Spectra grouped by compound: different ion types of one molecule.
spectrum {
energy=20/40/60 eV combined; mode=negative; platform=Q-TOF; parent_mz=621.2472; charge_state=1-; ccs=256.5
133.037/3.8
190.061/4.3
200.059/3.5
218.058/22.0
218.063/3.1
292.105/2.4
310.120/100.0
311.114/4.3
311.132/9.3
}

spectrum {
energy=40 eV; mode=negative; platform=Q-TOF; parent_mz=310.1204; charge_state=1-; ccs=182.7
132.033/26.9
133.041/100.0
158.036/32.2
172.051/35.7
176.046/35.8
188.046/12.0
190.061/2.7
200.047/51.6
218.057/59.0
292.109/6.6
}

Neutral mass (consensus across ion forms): 311.1272 from 621.2472 as [2M-H]-; 311.1277 from 310.1204 as [M-H]-
- What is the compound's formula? C17H17N3O3
- What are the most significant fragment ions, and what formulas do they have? from the [2M-H]- precursor, 310.120 C17H16N3O3-; 218.058 C10H8N3O3-; 190.061 C9H8N3O2-
- Which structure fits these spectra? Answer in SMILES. O=C(NCC(O)Cc1ccccc1)c1ccc2[nH]c(=O)[nH]c2c1
